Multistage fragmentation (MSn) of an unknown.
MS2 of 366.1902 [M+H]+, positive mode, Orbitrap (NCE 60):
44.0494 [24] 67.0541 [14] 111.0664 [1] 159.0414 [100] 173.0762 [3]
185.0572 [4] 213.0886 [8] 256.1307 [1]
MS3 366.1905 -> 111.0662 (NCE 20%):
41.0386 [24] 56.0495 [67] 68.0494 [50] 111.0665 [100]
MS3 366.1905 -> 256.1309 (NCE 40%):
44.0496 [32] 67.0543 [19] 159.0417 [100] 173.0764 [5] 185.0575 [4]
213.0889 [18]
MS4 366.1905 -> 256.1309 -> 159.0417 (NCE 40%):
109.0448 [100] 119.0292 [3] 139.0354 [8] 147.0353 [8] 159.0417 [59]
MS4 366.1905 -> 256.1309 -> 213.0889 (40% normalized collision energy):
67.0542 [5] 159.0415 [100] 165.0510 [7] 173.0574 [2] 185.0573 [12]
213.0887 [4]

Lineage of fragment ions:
C18H23F3N5+ -(C14H16F3N)-> C4H7N4+
C18H23F3N5+ -(C4H6N4)-> C14H17F3N+ -(C6H11N)-> C8H6F3+
C18H23F3N5+ -(C4H6N4)-> C14H17F3N+ -(C2H5N)-> C12H12F3+
Formula: C18H22F3N5
Smiles: CC(NC1CCCC1c1cccc(C(F)(F)F)c1)c1nnnn1C1CC1
